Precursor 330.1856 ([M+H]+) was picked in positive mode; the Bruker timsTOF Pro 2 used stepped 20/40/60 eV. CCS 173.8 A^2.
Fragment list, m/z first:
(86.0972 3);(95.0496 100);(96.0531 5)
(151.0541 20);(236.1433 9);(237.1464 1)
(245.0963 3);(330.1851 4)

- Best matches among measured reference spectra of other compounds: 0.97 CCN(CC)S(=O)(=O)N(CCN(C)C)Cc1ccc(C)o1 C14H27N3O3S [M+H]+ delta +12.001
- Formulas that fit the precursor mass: C20H24FNO2 (-2.4 ppm), C15H27N3O3S (+3.1 ppm), C15H30ClF2NS (+8.4 ppm); 31 CHNOPSFCl formulas within 10 ppm
- Composition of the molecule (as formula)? C15H27N3O3S
- What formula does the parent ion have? C15H28N3O3S+
- functional_groups: tertiary amine, sulfonamide, piperidine, furan
- SMILES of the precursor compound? Cc1ccc(CN(CCN(C)C)S(=O)(=O)N2CCCCC2)o1
